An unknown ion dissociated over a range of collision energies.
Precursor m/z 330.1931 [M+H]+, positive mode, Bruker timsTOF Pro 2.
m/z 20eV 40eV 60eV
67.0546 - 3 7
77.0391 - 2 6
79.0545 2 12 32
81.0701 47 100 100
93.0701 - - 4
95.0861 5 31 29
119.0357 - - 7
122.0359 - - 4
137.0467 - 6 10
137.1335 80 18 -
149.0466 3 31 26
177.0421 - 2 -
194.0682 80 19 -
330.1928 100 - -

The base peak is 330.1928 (C17H24N5O2+) when the collision energy is low and 81.0701 (C6H9+) when it is high.
- Assign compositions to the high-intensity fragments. 194.0682 C7H8N5O2+, 149.0466 C6H5N4O+, 137.1335 C10H17+, 137.0467 C5H5N4O+, 95.0861 C7H11+, 81.0701 C6H9+, 79.0545 C6H7+
- Which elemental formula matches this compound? C17H23N5O2
- SMILES: C(=O)(Cn1[nH]cc2c(=O)ncnc1-2)NC1CC2CCC1(C)C2(C)C
